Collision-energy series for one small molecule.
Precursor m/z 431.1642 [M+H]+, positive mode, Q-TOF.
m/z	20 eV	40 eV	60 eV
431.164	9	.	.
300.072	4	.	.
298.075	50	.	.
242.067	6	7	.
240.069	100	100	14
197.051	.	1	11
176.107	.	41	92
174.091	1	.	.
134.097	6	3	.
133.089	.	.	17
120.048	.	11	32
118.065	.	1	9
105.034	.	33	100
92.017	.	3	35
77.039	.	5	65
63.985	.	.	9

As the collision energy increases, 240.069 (C11H14NO3S+) gives way to 105.034 (C7H5O+) as the dominant ion.
Composition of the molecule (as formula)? C22H26N2O5S
Q: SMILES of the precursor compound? CCN(CC)S(=O)(=O)c1ccc(C(=O)OCC(=O)N2CCCc3ccccc32)cc1
What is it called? 2-oxo-2-(1,2,3,4-tetrahydroquinolin-1-yl)ethyl 4-(diethylsulfamoyl)benzoate
